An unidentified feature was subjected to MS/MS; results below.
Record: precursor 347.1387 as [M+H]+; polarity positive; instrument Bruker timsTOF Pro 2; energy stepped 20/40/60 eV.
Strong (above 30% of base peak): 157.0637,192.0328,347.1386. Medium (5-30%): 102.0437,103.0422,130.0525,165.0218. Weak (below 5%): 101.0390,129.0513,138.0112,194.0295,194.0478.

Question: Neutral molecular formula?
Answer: C16H19ClN6O
Question: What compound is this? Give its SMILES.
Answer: CN1C(=O)NC2CN(Cc3ccc(Cl)cc3-n3cncn3)CCC21
